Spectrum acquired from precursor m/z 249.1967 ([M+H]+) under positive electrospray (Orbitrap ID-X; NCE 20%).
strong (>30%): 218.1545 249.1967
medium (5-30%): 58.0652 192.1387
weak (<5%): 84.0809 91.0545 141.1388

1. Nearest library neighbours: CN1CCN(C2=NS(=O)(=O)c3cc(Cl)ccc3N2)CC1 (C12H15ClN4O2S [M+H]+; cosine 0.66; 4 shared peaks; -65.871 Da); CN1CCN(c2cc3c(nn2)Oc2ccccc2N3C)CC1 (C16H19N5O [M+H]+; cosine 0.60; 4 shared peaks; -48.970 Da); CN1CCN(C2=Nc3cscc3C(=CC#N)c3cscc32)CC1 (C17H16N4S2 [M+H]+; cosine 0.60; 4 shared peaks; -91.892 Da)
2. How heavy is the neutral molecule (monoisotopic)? 248.1889
3. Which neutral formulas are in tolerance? C15H24N2O (+2.3 ppm), C12H25FN2O2 (-2.3 ppm), C13H29O2P (-4.4 ppm)
4. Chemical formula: C15H24N2O
5. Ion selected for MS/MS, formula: C15H25N2O+
6. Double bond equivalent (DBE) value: 5
7. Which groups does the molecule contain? secondary amine; tertiary amine; benzene ring; piperidine
8. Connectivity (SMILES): CNCCN1CCC(OCc2ccccc2)CC1
